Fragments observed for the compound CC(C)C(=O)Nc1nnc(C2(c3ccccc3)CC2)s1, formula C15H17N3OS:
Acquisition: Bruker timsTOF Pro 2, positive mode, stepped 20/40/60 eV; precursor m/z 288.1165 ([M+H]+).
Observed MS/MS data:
75.0014(56) 91.0543(112) 103.0545(50) 115.0547(218) 117.0690(235) 120.0033(91) 130.0660(88) 132.0816(28) 134.0192(29) 142.0657(58) 143.0735(183) 146.0069(28) 147.0207(103) 148.0226(80) 149.0428(46) 176.0535(110) 189.0363(411) 218.0753(999) 220.0725(51) 288.1170(883)
